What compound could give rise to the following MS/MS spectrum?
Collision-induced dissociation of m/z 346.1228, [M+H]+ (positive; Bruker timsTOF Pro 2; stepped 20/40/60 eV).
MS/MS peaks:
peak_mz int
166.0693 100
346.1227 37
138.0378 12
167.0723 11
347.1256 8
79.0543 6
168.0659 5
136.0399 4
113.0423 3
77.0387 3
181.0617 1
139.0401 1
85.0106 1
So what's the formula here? C17H19N3O3S
Structural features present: ester; amide; methoxy; pyridine; thiazole
Structure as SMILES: COC(=O)c1ccc(C(=O)NCCc2nc3c(s2)CCCC3)nc1
